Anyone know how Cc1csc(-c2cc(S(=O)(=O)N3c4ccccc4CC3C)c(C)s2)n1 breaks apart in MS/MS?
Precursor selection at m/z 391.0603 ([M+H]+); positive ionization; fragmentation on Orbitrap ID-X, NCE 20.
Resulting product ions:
118.065 [42] <C8H8N+>
132.081 [203] <C9H10N+>
133.088 [481] <C9H11N+>
195.017 [194] <C9H9NS2+>
196.025 [24] <C9H10NS2+>
212.020 [20]
257.971 [59] <C9H8NO2S3+>
259.986 [42] <C9H10NO2S3+>
391.060 [999] <C18H19N2O2S3+>
